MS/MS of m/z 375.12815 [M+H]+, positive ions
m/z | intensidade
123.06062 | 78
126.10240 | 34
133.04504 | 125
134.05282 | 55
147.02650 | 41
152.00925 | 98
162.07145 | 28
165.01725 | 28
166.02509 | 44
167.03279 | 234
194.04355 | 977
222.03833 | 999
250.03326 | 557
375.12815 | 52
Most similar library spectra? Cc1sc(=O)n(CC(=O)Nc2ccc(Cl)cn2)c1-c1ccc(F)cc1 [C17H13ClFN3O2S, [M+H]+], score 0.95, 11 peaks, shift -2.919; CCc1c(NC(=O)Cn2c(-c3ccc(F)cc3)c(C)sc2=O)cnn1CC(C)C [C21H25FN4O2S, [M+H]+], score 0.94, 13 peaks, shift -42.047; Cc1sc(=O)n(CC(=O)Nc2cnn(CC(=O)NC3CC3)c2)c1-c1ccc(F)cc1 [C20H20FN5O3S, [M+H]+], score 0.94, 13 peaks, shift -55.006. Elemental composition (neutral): C18H19FN4O2S. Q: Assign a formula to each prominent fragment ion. 250.03326 C12H9FNO2S+; 222.03833 C11H9FNOS+; 194.04355 C10H9FNS+. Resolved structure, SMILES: CCc1nn(C)cc1NC(=O)Cn1c(-c2ccc(F)cc2)c(C)sc1=O. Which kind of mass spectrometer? Orbitrap ID-X. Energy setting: stepped or merged NCE 20/30/60.
